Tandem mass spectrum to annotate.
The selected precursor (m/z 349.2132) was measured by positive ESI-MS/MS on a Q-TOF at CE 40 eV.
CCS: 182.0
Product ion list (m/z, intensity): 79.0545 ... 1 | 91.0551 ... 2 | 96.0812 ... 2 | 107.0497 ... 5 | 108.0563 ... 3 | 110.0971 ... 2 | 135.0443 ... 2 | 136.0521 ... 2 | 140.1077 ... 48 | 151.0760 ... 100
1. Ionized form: [M+H]+
2. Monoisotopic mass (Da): 348.2049
3. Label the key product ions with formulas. 151.0760 C9H11O2+, 140.1077 C8H14NO+, 107.0497 C7H7O+
4. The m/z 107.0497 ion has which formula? C7H7O+
5. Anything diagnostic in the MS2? 107.0497 = hydroxybenzyl
6. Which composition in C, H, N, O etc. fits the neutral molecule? C19H28N2O4
7. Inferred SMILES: COc1ccc(CN(C)C(=O)C(C)N2CC(O)(C3CC3)C2)cc1OC
8. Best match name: 2-(3-cyclopropyl-3-hydroxyazetidin-1-yl)-N-[(3,4-dimethoxyphenyl)methyl]-N-methylpropanamide
